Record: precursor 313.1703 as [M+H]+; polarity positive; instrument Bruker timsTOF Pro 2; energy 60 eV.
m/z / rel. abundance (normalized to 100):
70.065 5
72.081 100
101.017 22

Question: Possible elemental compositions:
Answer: C14H24N4O2S (+3.3 ppm), C16H22F2N2O2 (-6.1 ppm), C17H26FO2P (-7.8 ppm), C16H25ClN2O2 (+8.2 ppm); 29 CHNOPSFCl formulas within 10 ppm
Question: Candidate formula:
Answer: C14H24N4O2S
Question: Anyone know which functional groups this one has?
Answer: amide, tertiary amine, thiazole
Question: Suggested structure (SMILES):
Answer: CC(C)CC(NC(=O)C(C)N(C)C)C(=O)Nc1nccs1
